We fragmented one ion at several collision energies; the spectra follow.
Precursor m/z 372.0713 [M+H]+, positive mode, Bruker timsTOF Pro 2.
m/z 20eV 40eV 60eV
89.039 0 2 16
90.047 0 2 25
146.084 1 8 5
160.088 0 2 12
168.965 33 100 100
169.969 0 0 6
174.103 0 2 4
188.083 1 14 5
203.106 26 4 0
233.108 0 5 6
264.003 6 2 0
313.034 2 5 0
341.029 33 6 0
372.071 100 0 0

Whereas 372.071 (C18H19BrN3O+) is the most intense fragment under gentle conditions, 168.965 (C7H6Br+) prevails under harsh ones.
Note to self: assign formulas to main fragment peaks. 341.029 C17H14BrN2O+, 203.106 C11H13N3O+, 188.083 C10H10N3O+, 168.965 C7H6Br+, 160.088 C9H10N3+, 90.047 C7H6+, 89.039 C7H5+. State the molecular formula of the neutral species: C18H18BrN3O. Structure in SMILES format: Cc1ccc2nc(CN(C)Cc3ccc(Br)cc3)cc(=O)n2c1.
